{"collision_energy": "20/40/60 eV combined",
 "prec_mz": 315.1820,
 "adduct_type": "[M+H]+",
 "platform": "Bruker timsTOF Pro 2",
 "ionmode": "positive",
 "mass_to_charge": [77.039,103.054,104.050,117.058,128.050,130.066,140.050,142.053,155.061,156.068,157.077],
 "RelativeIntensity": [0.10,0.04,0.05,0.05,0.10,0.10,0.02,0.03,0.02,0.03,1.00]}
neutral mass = 314.1743
formula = C17H22N4O2
precursor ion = C17H23N4O2+
smiles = COCC1(C(N)=O)CCCN1Cc1cnn(-c2ccccc2)c1
